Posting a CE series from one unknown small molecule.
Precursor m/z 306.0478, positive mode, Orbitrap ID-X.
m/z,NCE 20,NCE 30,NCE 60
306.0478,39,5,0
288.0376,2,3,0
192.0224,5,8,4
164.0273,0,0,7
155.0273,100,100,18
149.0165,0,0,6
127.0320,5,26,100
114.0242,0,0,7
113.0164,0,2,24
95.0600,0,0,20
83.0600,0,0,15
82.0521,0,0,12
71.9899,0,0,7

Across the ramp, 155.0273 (C6H7N2OS+) is the base peak at the low end and 127.0320 (C5H7N2S+) at the high end.
Name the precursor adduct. [M+H]+. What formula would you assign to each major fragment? 155.0273 C6H7N2OS+, 127.0320 C5H7N2S+, 113.0164 C4H5N2S+, 83.0600 C4H7N2+, 82.0521 C4H6N2+. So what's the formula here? C12H11N5OS2. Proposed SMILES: c1ccc(NC(=O)CSc2nccn2C)c2nsnc12.
